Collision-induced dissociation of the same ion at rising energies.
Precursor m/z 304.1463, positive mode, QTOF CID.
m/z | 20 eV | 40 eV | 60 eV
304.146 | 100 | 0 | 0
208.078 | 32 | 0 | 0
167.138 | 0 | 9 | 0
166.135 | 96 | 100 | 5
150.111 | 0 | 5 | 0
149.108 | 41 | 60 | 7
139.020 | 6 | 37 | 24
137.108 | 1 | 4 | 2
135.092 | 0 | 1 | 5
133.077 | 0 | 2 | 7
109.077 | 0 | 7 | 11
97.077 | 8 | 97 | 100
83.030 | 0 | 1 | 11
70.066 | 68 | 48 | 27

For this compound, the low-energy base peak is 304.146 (C16H19FN3O2+) and the high-energy base peak is 97.077 (C5H9N2+).
Adduct	[M+H]+
Fragments	208.078 C11H11FNO2+; 139.020 C7H4FO2+; 97.077 C5H9N2+; 83.030 C5H4F+; 70.066 C4H8N+
Formula	C16H18FN3O2
Smiles	c1(O)cccc(F)c1C(=O)N1CCCC1c1cnn(C)c1C
